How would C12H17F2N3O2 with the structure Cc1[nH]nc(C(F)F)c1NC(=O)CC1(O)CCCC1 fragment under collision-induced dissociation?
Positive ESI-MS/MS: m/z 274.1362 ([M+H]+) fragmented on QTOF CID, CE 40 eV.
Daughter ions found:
strong (>30%): 154.0415 [C6H5FN3O+] 174.1030 [C10H12N3+]
medium (5-30%): 128.0625 136.0509 [C6H6N3O+] 150.0671 174.0480 [C6H6F2N3O+] 194.1099
weak (<5%): 81.0701 [C6H9+] 105.0457 122.0727 131.0432 [C5H5F2N2+] 132.0573 146.0978 216.1131 [C12H14N3O+] 236.1214
